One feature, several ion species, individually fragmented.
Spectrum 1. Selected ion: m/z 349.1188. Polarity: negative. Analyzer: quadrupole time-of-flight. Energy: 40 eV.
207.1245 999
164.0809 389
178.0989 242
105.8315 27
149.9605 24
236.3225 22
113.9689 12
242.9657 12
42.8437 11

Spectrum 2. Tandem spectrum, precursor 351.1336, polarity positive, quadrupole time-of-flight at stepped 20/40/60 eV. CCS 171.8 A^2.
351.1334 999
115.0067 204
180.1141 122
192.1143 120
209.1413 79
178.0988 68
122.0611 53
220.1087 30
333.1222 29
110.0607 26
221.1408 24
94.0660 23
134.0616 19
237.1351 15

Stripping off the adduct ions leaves 350.1261 from 349.1188 as [M-H]-; 350.1263 from 351.1336 as [M+H]+.
1. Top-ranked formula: C15H19ClN6O2
2. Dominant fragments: from the [M-H]- precursor, 207.1245 C10H15N4O-, 178.0989 C9H12N3O-
3. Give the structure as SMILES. CN(C)c1nc(O)cc(C2CCN(C(=O)Cn3cc(Cl)cn3)C2)n1
4. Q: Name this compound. 2-(4-chloro-1H-pyrazol-1-yl)-1-{3-[2-(dimethylamino)-6-hydroxypyrimidin-4-yl]pyrrolidin-1-yl}ethan-1-one
